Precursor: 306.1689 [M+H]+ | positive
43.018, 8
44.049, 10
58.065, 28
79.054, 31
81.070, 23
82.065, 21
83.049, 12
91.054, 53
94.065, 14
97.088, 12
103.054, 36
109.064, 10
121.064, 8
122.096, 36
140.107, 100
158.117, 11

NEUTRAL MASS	305.1627
FORMULA	C17H23NO4
RDBE	7
NP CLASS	Alkaloids / Ornithine alkaloids / Tropane alkaloids
NAME	anisodamine
SMILES	CN1C2CC(OC(=O)C(CO)c3ccccc3)CC1C(O)C2
MAIN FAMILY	Solanaceae
INSTRUMENT	Orbitrap ID-X
COLLISION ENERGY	NCE 60%
